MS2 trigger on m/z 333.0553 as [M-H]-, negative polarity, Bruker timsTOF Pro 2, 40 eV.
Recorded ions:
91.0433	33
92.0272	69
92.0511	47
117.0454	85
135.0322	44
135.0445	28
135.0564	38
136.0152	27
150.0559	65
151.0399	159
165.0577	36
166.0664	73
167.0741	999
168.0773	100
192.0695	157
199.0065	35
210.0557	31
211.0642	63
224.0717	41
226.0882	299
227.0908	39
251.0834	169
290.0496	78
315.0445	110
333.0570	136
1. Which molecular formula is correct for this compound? C15H14N2O5S
2. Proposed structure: COC(=O)c1ccc(S(=O)(=O)Nc2ccccc2C(N)=O)cc1
